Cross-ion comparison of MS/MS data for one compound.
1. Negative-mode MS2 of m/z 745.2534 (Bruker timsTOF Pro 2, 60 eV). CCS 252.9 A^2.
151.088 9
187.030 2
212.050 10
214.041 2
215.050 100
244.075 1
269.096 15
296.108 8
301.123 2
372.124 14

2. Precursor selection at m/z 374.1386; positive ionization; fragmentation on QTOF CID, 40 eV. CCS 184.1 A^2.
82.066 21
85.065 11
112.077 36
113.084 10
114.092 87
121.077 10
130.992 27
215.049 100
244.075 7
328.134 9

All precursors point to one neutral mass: 373.1303 from 745.2534 as [2M-H]-, 373.1313 from 374.1386 as [M+H]+.
FORMULA: C15H23N3O6S
FRAGMENTS: from the [2M-H]- precursor, 372.124 C15H22N3O6S-, 269.096 C12H17N2O3S-, 215.050 C8H11N2O3S-, 212.050 C8H10N3O2S-, 151.088 C8H11N2O-
SMILES: O(C)CC1(C(=O)O)CCCN1S(=O)(=O)c1cnn(C2CCOCC2)c1
NAME: 2-(methoxymethyl)-1-{[1-(oxan-4-yl)-1H-pyrazol-4-yl]sulfonyl}pyrrolidine-2-carboxylic acid
